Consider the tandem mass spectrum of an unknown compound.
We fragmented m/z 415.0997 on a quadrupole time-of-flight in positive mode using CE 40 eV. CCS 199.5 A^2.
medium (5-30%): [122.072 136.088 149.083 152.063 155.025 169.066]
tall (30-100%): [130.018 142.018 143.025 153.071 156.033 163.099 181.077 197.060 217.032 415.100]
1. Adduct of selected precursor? [M+H]+
2. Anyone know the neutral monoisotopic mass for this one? 414.0917
3. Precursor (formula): C20H20ClN4O2S+
4. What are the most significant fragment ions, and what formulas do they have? 217.032 C12H9O2S+, 156.033 C6H7ClN3+, 153.071 C12H9+, 152.063 C12H8+, 142.018 C5H5ClN3+, 130.018 C4H5ClN3+
5. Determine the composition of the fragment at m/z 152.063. C12H8+
6. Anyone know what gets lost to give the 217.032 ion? C8H11ClN4
7. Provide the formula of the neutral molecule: C20H19ClN4O2S
8. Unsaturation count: 13
9. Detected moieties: aniline nitrogen; sulfonamide; benzene ring; piperazine; pyrimidine; aryl chloride
10. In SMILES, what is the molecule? O=S(=O)(c1ccc(-c2ccccc2)cc1)N1CCN(c2ncncc2Cl)CC1
11. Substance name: 4-(4-{[1,1'-biphenyl]-4-sulfonyl}piperazin-1-yl)-5-chloropyrimidine
